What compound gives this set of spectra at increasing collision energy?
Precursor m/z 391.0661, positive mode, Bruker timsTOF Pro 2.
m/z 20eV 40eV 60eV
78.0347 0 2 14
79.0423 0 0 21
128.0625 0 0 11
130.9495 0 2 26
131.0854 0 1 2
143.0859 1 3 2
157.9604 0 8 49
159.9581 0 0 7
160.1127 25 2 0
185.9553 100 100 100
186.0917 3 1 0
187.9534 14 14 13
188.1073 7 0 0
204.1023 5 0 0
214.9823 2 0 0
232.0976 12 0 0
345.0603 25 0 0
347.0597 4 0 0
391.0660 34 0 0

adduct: [M+H]+
formula: C18H19BrN2O3
name: 1-(4-bromo-1-methyl-1H-pyrrole-2-carbonyl)-4-phenylpiperidine-4-carboxylic acid
smiles: Cn1cc(Br)cc1C(=O)N1CCC(C(=O)O)(c2ccccc2)CC1
